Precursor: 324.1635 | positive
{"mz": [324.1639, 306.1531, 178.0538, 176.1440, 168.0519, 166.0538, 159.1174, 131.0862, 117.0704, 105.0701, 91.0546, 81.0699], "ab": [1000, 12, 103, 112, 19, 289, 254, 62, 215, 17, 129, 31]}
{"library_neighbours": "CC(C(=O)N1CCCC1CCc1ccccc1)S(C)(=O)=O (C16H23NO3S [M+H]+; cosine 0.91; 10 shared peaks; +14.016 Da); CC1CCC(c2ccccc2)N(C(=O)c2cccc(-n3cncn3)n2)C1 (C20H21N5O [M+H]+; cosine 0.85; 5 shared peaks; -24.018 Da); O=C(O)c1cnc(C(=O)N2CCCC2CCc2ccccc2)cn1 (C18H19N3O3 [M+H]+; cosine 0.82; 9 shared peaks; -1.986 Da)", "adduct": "[M+H]+", "neutral_mass": "323.1555", "candidate_formulas": "C17H23ClFN3 (-0.7 ppm), C17H25NO3S (+2.2 ppm), C14H24ClF2N3O (-4.2 ppm), C9H21F4N5O3 (-5.7 ppm), C14H27Cl2N3O (+9.6 ppm); 27 CHNOPSFCl formulas within 10 ppm", "formula": "C17H25NO3S", "fragments": "166.0538 C5H12NO3S+; 159.1174 C12H15+; 117.0704 C9H9+", "name": "1-(2-benzylpiperidin-1-yl)-2-(propane-1-sulfonyl)ethan-1-one", "smiles": "CCCS(=O)(=O)CC(=O)N1CCCCC1Cc1ccccc1", "instrument": "Bruker timsTOF Pro 2", "collision_energy": "20 eV", "ccs": "170.8"}
